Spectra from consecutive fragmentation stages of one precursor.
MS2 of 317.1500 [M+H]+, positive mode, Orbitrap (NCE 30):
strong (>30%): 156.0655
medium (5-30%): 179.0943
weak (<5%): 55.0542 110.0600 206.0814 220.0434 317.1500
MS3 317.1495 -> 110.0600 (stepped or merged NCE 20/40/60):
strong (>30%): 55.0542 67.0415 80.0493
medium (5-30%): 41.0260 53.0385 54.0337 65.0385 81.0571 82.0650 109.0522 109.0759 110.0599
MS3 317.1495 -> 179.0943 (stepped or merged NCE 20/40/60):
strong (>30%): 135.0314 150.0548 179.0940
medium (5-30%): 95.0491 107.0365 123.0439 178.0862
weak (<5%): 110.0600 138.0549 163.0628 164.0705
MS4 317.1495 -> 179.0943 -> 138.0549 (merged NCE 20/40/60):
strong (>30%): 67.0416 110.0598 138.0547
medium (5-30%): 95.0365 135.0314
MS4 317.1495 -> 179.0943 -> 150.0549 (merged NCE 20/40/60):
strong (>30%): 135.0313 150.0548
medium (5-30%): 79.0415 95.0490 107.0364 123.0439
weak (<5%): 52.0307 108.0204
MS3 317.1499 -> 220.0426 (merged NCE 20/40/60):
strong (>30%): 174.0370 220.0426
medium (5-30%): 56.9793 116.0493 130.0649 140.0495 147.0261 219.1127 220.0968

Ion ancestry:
C17H21N2O4+ -(C11H13NO3)-> C6H8NO+
C17H21N2O4+ -(C7H8NO2)-> C10H13NO2+ -(C3H5)-> C7H8NO2+
C17H21N2O4+ -(C7H8NO2)-> C10H13NO2+ -(C2H5)-> C8H8NO2+
Top-ranked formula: C17H20N2O4
What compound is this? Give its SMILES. CCCc1nc(C(=O)N2CC(C)Oc3ccc(OC)cc32)co1
